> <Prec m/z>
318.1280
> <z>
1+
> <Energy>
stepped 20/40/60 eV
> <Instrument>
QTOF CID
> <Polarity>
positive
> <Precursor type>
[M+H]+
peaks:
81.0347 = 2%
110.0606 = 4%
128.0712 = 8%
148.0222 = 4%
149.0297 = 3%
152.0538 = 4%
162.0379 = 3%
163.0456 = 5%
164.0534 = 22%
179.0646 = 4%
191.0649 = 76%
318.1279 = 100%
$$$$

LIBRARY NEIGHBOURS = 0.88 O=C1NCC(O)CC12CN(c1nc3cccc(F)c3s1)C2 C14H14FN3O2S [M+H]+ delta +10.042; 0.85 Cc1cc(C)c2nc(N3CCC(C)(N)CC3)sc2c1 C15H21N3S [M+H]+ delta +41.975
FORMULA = C16H19N3O2S
FRAGMENTS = 191.0649 C10H11N2S+; 179.0646 C9H11N2S+; 164.0534 C9H10NS+; 163.0456 C9H9NS+; 149.0297 C8H7NS+; 148.0222 C8H6NS+; 128.0712 C6H10NO2+; 110.0606 C6H8NO+
RDBE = 9
SMILES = Cc1ccc2sc(N3CC4(CC(O)CNC4=O)C3)nc2c1C
